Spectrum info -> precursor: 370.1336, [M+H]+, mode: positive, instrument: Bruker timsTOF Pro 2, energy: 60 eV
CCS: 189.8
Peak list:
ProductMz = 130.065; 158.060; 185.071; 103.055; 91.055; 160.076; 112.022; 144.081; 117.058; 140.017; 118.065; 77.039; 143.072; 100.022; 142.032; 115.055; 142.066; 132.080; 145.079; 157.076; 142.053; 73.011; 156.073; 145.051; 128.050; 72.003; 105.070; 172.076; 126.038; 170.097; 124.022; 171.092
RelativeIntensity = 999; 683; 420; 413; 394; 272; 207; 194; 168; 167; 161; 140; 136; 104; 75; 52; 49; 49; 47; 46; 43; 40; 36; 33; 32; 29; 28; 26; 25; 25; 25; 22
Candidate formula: C18H19N5O2S. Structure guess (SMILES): Cc1ccc(-n2cc(C(=O)N3CCOCC3c3nc(C)cs3)nn2)cc1.
